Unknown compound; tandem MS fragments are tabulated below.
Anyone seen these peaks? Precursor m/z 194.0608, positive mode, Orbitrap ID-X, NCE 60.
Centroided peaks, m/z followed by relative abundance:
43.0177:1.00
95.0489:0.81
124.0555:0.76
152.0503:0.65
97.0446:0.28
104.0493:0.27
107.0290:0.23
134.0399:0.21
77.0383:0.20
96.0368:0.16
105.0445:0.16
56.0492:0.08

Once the [M+H-H2O]+ adduct is accounted for, M = 194.0608 + 17.0033 = 211.0641 Da.
Tolerance 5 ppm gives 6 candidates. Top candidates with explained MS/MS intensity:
C10H10FNO3 -1.8 ppm, 97%
C5H11ClFN5O +2.2 ppm, 15%
C13H9NO2 +3.6 ppm, 49%
No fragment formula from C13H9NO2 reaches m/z 124.0555, yet C10H10FNO3 explains it as C7H7FN+.
Consensus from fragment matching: C10H10FNO3 (-1.8 ppm error, RDBE 6).
Major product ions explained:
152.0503 C8H7FNO+, loss of ketene (C2H2O)
124.0555 C7H7FN+, loss of C3H2O2
97.0446 C6H6F+, loss of C4H3NO2
95.0489 C6H7O+, loss of C4H2FNO
43.0177 C2H3O+, loss of C8H6FNO
Assign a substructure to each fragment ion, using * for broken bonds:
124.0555 *c1cccc(F)c1N(*)C
97.0446 *c1cccc(F)c1*
All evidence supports C10H10FNO3 with the connectivity CC(=O)N(C)c1c(F)cccc1C(=O)O.
